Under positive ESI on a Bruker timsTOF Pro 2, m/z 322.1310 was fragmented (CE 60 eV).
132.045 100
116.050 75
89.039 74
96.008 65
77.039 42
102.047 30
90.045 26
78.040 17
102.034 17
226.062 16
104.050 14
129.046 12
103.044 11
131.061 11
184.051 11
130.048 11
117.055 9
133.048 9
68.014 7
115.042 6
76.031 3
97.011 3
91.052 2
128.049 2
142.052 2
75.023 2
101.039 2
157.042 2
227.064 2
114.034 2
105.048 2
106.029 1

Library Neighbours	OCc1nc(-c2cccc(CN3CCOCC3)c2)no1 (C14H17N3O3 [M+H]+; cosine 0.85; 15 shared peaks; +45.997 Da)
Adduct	[M+H]+
Formula	C17H15N5O2
Precursor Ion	C17H16N5O2+
Fragments	226.062 C12H8N3O2+, 89.039 C7H5+, 77.039 C6H5+
Diagnostic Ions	77.039 = phenyl
Groups	benzene ring; pyrazole
Name	3-{3-[(3,5-dimethyl-1H-pyrazol-1-yl)methyl]phenyl}-5-(1,2-oxazol-3-yl)-1,2,4-oxadiazole
Smiles	Cc1cc(C)n(Cc2cccc(-c3noc(-c4ccon4)n3)c2)n1
